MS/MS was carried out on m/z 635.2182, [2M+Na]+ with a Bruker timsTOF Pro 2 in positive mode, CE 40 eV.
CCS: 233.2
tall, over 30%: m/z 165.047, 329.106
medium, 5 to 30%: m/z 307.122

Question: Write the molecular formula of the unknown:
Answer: C14H18N4O2S
Question: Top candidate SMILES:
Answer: COc1ccc(NC(=O)N(C)CCc2nccs2)c(C)n1
